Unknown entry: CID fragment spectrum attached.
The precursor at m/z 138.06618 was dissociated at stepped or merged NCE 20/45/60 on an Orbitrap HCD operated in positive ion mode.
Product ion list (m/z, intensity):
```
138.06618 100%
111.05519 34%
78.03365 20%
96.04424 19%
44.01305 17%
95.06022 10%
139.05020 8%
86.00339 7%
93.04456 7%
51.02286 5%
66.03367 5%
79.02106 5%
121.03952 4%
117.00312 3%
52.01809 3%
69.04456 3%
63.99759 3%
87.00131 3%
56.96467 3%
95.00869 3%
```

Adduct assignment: [M+H]+. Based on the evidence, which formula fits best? C6H7N3O. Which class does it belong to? Pyridines and derivatives / Pyridinecarboxylic acids and derivatives. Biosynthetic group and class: Alkaloids > Peptide alkaloids > Simple amide alkaloids. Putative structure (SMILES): NC(=O)c1ccc(N)nc1. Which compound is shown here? 6-aminonicotinamide. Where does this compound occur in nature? Escherichia coli.
